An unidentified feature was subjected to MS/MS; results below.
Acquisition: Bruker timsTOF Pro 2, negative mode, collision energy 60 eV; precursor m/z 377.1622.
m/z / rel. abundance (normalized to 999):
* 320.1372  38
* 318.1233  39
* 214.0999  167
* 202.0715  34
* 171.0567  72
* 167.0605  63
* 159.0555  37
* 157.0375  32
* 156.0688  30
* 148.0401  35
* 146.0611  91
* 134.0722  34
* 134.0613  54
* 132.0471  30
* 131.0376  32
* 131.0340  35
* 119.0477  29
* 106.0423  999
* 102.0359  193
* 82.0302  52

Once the [M-H]- adduct is accounted for, M = 377.1622 + 1.0073 = 378.1695 Da.
Neutral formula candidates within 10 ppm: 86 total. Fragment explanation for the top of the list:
C21H22N4O3 +0.8 ppm, 97%
C11H20F2N10O3 +1.8 ppm, 98%
C18H23FN4O4 -2.3 ppm, 96%
C16H23ClN8O +3.0 ppm, 95%
C15H23N8O2P +3.5 ppm, 99%
Parsimony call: C21H22N4O3 (+0.8 ppm, RDBE 13) beats C15H23N8O2P, which covers the fragments equally but needs more heteroatom kinds.
Explaining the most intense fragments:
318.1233 C19H16N3O2-, loss of C2H5NO
214.0999 C12H12N3O-, loss of C9H9NO2
171.0567 C10H7N2O-, loss of C11H14N2O2
167.0605 C11H7N2-, loss of C10H14N2O3
159.0555 C9H7N2O-, loss of C12H14N2O2
146.0611 C9H8NO-, loss of C12H13N3O2
134.0613 C8H8NO-, loss of C13H13N3O2
102.0359 C7H4N-, loss of C14H17N3O3
82.0302 C4H4NO-, loss of C17H17N3O2
Substructures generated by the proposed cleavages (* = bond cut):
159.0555 *c1cccc(-c2nnc(C)o2)c1
On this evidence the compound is 3-({4-[3-(5-methyl-1,3,4-oxadiazol-2-yl)benzoyl]piperazin-1-yl}methyl)phenol (C21H22N4O3), SMILES Cc1nnc(-c2cccc(C(=O)N3CCN(Cc4cccc(O)c4)CC3)c2)o1.
